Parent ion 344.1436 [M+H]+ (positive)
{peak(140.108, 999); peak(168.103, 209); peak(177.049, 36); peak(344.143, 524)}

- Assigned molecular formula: C18H21N3O2S
- Precursor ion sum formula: C18H22N3O2S+
- Major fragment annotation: 177.049 C9H9N2S+; 168.103 C9H14NO2+; 140.108 C8H14NO+
- How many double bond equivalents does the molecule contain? 10
- SMILES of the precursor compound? CC(C)C(C(=O)Nc1cnc(-c2ccccc2)s1)N1CCCC1=O
- Which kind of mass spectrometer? Bruker timsTOF Pro 2
- Which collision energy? 20 eV
- Collision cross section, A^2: 185.2
